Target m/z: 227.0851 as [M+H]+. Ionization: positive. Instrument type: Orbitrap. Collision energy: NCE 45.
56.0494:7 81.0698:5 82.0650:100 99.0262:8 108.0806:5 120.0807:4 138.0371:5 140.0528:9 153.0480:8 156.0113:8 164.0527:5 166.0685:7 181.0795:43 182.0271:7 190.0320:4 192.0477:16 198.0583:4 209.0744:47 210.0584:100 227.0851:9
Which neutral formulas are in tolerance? C10H14N2O2S (+1.0 ppm), C18H10 (-1.9 ppm), C9H16ClFO3 (+2.8 ppm), C8H16FO4P (+3.5 ppm); 8 CHNOPSFCl formulas within 5 ppm
Which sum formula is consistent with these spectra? C10H14N2O2S
Which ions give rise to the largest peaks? 210.0584 C10H12NO2S+; 209.0744 C10H13N2OS+; 192.0477 C10H10NOS+; 181.0795 C9H13N2S+; 156.0113 C6H6NO2S+; 153.0480 C7H9N2S+; 140.0528 C7H10NS+; 82.0650 C5H8N+
Predicted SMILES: O=C(O)c1csc(CC2CCNCC2)n1
